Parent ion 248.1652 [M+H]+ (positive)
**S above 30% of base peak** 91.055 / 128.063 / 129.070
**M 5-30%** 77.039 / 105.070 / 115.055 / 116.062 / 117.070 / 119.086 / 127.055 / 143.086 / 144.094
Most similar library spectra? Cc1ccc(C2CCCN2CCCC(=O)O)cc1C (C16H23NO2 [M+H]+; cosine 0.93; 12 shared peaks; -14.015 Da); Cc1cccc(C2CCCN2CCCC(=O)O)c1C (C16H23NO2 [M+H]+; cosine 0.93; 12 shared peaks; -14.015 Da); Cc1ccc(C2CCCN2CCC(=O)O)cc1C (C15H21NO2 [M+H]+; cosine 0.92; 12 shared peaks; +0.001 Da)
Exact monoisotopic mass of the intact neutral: 247.1572
Formulas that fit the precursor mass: C8H21N7S (0.0 ppm), C12H22FNO3 (-1.8 ppm), C15H21NO2 (+2.8 ppm), C10H22ClN5 (+6.3 ppm), C8H18FN7O (+9.1 ppm)
Chemical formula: C15H21NO2
Molecular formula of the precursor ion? C15H22NO2+
Assigned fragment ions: 129.070 C10H9+, 128.063 C10H8+, 91.055 C7H7+
Report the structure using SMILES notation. Cc1cccc(C2CCCN2CCC(=O)O)c1C
Instrument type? Bruker timsTOF Pro 2
Energy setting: 60 eV
Collision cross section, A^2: 157.3
